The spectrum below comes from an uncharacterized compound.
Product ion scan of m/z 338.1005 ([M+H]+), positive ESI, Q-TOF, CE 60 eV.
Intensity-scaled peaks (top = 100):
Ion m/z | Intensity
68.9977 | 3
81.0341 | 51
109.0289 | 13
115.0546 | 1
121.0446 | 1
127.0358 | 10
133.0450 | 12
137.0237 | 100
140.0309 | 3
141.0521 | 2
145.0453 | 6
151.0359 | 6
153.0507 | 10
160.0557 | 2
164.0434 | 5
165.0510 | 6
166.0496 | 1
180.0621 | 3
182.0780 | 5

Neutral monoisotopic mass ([M+H]+): 338.1005 - 1.0073 = 337.0932 Da
Filtering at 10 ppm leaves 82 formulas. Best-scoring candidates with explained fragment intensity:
C12H12FN7O4 -0.8 ppm, 100%
C17H14F3NO3 +1.9 ppm, 100%
C9H13F2N7O5 -4.2 ppm, 100%
C17H17F2NO2S -4.7 ppm, 100%
The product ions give C17H14F3NO3 and C12H12FN7O4 the same support; formula: C17H14F3NO3 (+1.9 ppm, RDBE 10).
Key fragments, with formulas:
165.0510 C10H7F2+, loss of C7H8FNO3
153.0507 C9H7F2+, loss of C8H8FNO3
145.0453 C10H6F+, loss of C7H9F2NO3
137.0237 C7H5O3+, loss of C10H10F3N
133.0450 C9H6F+, loss of C8H9F2NO3
127.0358 C7H5F2+, loss of C10H10FNO3
109.0289 C6H5O2+, loss of C11H10F3NO
Proposed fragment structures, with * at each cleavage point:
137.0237 *C(=O)c1ccc(O)cc1O
109.0289 *c1ccc(O)cc1O
The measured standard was 4-[3-(3,5-difluorophenyl)-3-fluoropyrrolidine-1-carbonyl]benzene-1,3-diol (C17H14F3NO3), SMILES O=C(c1ccc(O)cc1O)N1CCC(F)(c2cc(F)cc(F)c2)C1.
